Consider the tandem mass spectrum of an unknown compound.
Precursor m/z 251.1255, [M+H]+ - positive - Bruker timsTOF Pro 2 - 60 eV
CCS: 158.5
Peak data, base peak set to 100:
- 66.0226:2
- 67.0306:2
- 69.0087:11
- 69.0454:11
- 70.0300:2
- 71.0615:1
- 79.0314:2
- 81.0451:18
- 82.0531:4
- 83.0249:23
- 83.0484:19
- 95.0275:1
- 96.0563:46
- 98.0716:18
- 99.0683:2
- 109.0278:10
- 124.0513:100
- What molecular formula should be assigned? C10H14N6O2
- Any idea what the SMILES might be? N(C(=O)Nc1ccnn1C)C(C)c1nc(C)no1
- Compound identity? 1-[1-(3-methyl-1,2,4-oxadiazol-5-yl)ethyl]-3-(1-methyl-1H-pyrazol-5-yl)urea
